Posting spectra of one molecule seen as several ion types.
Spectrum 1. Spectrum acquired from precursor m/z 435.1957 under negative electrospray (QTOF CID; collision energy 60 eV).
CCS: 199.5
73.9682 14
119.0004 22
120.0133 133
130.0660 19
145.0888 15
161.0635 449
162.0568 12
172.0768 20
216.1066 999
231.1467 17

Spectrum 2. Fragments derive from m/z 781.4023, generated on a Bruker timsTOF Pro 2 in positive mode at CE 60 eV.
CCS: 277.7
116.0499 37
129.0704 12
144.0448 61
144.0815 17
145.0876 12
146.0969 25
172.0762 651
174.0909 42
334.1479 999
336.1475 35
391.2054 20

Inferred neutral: 390.1975 from 435.1957 as [M+HCOO]-, 390.1975 from 781.4023 as [2M+H]+
Formula	C21H30N2O3S
Fragments	from the [2M+H]+ precursor, 334.1479 C18H24NO3S+; 174.0909 C11H12NO+; 172.0762 C11H10NO+; 144.0448 C9H6NO+; 116.0499 C8H6N+
Smiles	O=C(NC1CC1)c1ccc(CN(C2CC2)S(=O)(=O)CC2CCCCC2)cc1
